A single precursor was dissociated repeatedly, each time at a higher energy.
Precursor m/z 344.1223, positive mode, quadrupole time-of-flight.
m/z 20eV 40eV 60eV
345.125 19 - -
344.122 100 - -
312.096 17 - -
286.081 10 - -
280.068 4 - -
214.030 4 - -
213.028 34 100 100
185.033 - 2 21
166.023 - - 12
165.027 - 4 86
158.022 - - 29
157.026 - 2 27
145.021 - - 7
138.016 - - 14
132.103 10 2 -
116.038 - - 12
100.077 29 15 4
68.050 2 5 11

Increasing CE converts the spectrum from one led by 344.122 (C15H17F3N3O3+) to one led by 213.028 (C9H4F3N2O+).
1. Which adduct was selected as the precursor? [M+H]+
2. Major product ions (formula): 312.096 C14H13F3N3O2+, 213.028 C9H4F3N2O+, 185.033 C8H4F3N2+, 132.103 C6H14NO2+, 100.077 C5H10NO+, 68.050 C4H6N+
3. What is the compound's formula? C15H16F3N3O3
4. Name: 3-[(3R,4S)-3,4-dimethoxypyrrolidine-1-carbonyl]-5-(trifluoromethyl)-1H-indazole
5. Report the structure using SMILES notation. COC1CN(C(=O)c2n[nH]c3ccc(C(F)(F)F)cc23)CC1OC
